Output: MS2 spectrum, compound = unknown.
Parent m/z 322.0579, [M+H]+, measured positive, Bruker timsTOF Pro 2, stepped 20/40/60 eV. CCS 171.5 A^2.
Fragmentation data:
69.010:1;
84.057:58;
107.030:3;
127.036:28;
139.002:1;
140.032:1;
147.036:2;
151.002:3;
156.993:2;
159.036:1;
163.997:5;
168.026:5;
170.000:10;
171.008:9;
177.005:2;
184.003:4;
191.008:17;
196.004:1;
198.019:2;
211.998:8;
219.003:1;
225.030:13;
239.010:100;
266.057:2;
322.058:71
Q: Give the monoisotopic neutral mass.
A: 321.0496
Q: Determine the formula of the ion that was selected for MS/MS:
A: C13H10F2N5OS+
Q: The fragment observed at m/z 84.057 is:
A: C3H6N3+
Q: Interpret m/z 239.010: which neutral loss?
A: C3H5N3
Q: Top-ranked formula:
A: C13H9F2N5OS
Q: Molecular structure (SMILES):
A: Cn1nncc1C(=O)Nc1nc(-c2cc(F)ccc2F)cs1
